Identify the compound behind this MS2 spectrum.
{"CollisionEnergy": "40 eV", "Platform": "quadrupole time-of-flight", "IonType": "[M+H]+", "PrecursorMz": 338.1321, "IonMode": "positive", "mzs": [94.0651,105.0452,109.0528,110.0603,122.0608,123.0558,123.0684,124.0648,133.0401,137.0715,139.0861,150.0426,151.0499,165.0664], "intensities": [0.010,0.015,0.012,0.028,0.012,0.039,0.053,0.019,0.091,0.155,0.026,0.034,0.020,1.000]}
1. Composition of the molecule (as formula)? C16H17F2N3O3
2. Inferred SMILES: COc1cc(CNC(=O)NCCOc2ccc(F)c(F)c2)ccn1
